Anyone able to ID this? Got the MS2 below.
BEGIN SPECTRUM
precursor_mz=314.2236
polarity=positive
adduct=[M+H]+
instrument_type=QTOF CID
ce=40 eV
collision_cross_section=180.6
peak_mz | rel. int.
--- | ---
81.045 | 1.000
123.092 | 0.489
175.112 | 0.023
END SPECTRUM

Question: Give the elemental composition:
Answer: C19H27N3O
Question: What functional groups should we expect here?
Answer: methoxy, secondary amine, benzene ring, pyrazole
Question: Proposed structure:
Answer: COc1ccc2c(c1)CCCC2CNCc1cnn(C(C)C)c1
